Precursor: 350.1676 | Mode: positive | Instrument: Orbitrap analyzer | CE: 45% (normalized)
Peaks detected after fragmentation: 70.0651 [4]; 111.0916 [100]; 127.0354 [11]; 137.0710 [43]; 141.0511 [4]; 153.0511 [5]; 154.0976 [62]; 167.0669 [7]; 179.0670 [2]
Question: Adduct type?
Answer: [M+H]+
Question: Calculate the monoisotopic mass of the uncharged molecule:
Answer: 349.1602
Question: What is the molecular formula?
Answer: C18H21F2N3O2
Question: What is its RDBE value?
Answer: 9
Question: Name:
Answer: N-[4-(2,4-difluorophenyl)oxan-4-yl]-1,3,5-trimethyl-1H-pyrazole-4-carboxamide
Question: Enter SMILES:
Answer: O=C(NC1(c2ccc(F)cc2F)CCOCC1)c1c(C)nn(C)c1C
